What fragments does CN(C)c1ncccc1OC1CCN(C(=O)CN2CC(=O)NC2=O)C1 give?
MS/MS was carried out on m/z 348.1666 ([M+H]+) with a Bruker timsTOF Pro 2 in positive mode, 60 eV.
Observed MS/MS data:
large, above 30% of base peak: 139.0870 [C7H11N2O+], 124.0637, 96.0448 [C5H6NO+]
medium, 5-30%: 137.0710 [C7H9N2O+], 123.0554 [C6H7N2O+], 109.0522, 95.0368, 70.0654 [C4H8N+]
small, below 5%: 163.0872 [C9H11N2O+], 149.0718 [C8H9N2O+], 121.0755 [C7H9N2+], 113.0349 [C4H5N2O2+], 111.0924 [C6H11N2+], 80.0498 [C5H6N+], 78.0343 [C5H4N+], 67.0418 [C4H5N+]
